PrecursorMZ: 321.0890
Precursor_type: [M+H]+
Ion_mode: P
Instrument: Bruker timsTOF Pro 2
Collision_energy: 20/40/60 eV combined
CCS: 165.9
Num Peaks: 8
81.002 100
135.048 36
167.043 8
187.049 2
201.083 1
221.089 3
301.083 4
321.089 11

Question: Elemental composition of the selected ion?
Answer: C13H16F3N2O2S+
Question: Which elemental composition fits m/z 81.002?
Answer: CH5O2S+
Question: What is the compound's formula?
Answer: C13H15F3N2O2S
Question: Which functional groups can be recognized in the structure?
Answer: aniline nitrogen, nitrile, benzene ring, trifluoromethyl
Question: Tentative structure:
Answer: CC(CCS(C)(=O)=O)Nc1ccc(C(F)(F)F)c(C#N)c1
Question: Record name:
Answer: 5-[(4-methanesulfonylbutan-2-yl)amino]-2-(trifluoromethyl)benzonitrile
